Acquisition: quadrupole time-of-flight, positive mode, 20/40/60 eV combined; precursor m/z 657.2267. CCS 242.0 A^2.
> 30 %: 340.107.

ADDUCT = [2M+Na]+
FORMULA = C16H16FN3O3
